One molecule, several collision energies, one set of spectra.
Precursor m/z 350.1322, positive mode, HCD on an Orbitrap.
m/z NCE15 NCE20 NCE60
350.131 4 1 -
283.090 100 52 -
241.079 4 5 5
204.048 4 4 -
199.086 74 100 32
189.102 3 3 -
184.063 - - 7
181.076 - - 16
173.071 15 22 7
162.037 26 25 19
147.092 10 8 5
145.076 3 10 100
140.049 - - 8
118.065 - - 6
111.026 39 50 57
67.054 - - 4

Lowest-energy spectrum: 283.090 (C16H15N2OS+) on top. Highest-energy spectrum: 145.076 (C9H9N2+) on top.
{"adduct": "[M+H]+", "fragments": "283.090 C16H15N2OS+; 199.086 C12H11N2O+; 181.076 C12H9N2+; 173.071 C10H9N2O+; 162.037 C9H8NS+; 147.092 C9H11N2+; 145.076 C9H9N2+; 111.026 C6H7S+", "formula": "C20H19N3OS", "smiles": "Cn1ccc2cc(NC(=O)CC(c3ccsc3)n3cccc3)ccc21"}
